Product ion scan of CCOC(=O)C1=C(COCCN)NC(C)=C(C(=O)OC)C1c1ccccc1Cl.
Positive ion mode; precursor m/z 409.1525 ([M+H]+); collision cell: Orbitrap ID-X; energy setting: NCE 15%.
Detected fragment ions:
238.0625/1.00 "C12H13ClNO2+"
294.0887/0.43 "C15H17ClNO3+"
377.1258/0.04 "C19H22ClN2O4+"
206.0365/0.03 "C11H9ClNO+"
